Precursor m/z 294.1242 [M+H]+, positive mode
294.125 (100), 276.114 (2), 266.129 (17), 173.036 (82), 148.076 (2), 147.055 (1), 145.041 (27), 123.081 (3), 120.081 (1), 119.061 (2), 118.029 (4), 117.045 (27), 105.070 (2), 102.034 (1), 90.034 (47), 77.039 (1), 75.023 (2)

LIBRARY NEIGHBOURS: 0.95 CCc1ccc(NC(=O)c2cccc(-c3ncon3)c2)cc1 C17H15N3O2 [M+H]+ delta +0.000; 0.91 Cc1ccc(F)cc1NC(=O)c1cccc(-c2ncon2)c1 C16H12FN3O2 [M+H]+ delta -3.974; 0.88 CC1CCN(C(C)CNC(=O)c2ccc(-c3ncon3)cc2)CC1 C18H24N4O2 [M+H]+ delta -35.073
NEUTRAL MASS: 293.1164
FORMULA: C17H15N3O2
RDBE: 12
SMILES: Cc1cc(C)cc(NC(=O)c2cccc(-c3ncon3)c2)c1
INSTRUMENT: Bruker timsTOF Pro 2
COLLISION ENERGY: 20/40/60 eV combined
CCS: 175.0
